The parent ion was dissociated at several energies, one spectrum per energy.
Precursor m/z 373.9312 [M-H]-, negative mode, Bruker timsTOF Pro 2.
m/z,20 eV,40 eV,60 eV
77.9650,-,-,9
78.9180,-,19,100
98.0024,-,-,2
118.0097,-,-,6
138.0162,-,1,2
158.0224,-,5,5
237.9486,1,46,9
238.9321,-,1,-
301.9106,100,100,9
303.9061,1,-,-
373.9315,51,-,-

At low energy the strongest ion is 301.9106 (C7H4BrF3NO2S-), but at high energy 78.9180 (Br-) outgrows it.
1. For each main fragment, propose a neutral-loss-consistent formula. 301.9106 C7H4BrF3NO2S-, 78.9180 Br-
2. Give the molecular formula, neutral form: C10H9BrF3NO4S
3. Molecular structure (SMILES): O=C(O)CCNS(=O)(=O)c1cc(Br)cc(C(F)(F)F)c1
